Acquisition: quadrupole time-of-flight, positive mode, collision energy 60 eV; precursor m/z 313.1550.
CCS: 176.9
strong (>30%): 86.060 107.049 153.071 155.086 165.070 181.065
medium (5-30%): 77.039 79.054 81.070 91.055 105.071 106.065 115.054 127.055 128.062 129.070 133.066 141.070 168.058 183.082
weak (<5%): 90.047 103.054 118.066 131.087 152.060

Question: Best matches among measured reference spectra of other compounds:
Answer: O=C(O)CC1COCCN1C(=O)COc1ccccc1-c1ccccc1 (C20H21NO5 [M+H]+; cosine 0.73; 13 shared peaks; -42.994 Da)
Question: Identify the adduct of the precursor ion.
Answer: [M+H]+
Question: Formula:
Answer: C18H20N2O3
Question: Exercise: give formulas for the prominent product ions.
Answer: 165.070 C13H9+, 155.086 C12H11+, 153.071 C12H9+, 107.049 C7H7O+, 86.060 C4H8NO+
Question: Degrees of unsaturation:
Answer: 10
Question: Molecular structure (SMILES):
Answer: NC(=O)CCCNC(=O)C(Oc1ccccc1)c1ccccc1
